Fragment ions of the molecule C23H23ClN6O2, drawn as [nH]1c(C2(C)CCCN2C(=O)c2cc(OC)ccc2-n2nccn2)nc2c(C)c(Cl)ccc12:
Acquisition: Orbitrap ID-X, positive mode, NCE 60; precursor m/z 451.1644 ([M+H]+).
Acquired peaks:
[120.0443:11] "C7H6NO+"; [147.0552:9]; [202.0612:100] "C10H8N3O2+"; [218.0609:7]; [233.0845:22] "C13H14ClN2+"
